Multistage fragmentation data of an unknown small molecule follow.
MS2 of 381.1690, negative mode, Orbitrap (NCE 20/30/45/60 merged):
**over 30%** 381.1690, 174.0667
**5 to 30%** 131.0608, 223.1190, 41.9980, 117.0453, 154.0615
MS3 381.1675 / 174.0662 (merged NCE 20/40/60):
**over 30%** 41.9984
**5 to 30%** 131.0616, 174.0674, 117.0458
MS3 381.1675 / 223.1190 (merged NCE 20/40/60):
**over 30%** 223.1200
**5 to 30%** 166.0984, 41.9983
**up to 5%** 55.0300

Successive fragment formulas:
C19H21N6O3-, minus C10H13N3O2 gives C9H8N3O-
C19H21N6O3-, minus C9H6N2O gives C10H15N4O2-
adduct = [M-H]-
formula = C19H22N6O3
smiles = c1cccc2ncn(CC(=O)NC3CCN(c4cc(=O)n(C)c(=O)n4C)C3)c12
